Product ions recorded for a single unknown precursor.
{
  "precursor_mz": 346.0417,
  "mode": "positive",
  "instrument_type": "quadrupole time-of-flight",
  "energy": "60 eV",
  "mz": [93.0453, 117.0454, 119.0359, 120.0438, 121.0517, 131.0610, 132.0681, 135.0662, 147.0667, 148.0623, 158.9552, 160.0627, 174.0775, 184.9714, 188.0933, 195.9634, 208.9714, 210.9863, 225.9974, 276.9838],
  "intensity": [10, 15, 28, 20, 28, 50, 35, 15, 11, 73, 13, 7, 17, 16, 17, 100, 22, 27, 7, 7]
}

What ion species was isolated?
[M+H]+
Proposed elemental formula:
C13H12BrN7
Output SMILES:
Brc1cnc(C2CCCN2c2ncnc3[nH]ncc23)nc1
Identified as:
5-bromo-2-(1-{1H-pyrazolo[3,4-d]pyrimidin-4-yl}pyrrolidin-2-yl)pyrimidine
